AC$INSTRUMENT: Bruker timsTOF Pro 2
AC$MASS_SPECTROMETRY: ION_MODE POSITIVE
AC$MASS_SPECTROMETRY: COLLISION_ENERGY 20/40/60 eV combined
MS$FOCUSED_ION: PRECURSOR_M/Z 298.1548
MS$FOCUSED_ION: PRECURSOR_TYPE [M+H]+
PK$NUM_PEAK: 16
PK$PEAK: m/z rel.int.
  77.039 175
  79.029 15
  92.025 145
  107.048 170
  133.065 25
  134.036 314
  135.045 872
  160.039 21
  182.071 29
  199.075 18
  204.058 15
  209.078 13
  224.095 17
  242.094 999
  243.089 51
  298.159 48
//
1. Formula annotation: C17H19N3O2
2. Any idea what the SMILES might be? COc1cccc(C(=O)Nc2cc(C#N)cn2C(C)(C)C)c1
